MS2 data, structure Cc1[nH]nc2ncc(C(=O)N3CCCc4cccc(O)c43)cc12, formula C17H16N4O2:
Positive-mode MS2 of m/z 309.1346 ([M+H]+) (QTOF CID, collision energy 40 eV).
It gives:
93.045:4 106.064:6[C7H8N+] 132.045:20[C8H6NO+] 132.056:41[C7H6N3+] 133.064:28[C9H9O+] 134.071:25[C7H8N3+] 148.077:14[C9H10NO+] 149.084:15[C7H9N4+] 150.066:3 160.051:100[C8H6N3O+] 162.066:97[C8H8N3O+] 223.087:9 263.098:3 281.144:3 291.129:10 309.134:8[C17H17N4O2+]
